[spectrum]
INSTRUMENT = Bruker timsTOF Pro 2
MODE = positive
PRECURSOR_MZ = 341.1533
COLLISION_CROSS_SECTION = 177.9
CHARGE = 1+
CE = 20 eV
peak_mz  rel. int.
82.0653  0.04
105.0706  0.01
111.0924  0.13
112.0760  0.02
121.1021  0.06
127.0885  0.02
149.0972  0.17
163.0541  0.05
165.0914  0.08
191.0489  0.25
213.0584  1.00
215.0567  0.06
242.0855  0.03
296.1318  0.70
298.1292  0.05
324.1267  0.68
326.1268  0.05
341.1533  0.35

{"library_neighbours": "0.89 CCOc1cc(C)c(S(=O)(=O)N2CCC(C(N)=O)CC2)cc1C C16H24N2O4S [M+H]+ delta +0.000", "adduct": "[M+H]+", "candidate_formulas": "C16H24N2O4S (+1.0 ppm), C16H22ClFN4O (-1.7 ppm), C21H21FO3 (-4.3 ppm), C13H26Cl2N4O2 (+8.1 ppm), C19H26ClFS (+9.5 ppm); 57 CHNOPSFCl formulas within 10 ppm", "formula": "C16H24N2O4S", "smiles": "C1CC(C(N)=O)CCN1S(=O)(=O)c1ccc(OCC)c(C)c1C"}
